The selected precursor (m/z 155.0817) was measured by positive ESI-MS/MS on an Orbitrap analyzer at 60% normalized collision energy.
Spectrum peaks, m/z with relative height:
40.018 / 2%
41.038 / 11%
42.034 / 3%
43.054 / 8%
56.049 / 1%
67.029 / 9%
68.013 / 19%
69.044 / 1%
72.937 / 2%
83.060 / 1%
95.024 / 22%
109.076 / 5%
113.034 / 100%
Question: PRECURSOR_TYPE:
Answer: [M+H]+
Question: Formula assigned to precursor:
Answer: C7H11N2O2+
Question: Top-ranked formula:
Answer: C7H10N2O2
Question: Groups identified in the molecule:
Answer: carboxylic acid; imidazole
Question: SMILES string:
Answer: CC(C)n1cnc(C(=O)O)c1
